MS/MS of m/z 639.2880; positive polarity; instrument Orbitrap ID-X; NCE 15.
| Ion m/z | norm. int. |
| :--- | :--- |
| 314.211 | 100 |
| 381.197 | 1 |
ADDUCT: [M+H]+
FORMULA: C31H36F6N6O2
FRAGMENTS: 314.211 C20H28NO2+
SMILES: Cc1cc(C)c2c(c1)C(N(Cc1cc(C(F)(F)F)cc(C(F)(F)F)c1)c1nnn(C)n1)CCCN2CC1CCC(C(=O)O)CC1
NAME: Evacetrapib
